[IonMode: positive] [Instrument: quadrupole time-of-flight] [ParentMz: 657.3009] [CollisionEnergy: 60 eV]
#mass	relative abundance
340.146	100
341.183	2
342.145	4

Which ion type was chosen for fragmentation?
[2M+Na]+
What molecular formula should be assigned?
C17H23N3OS
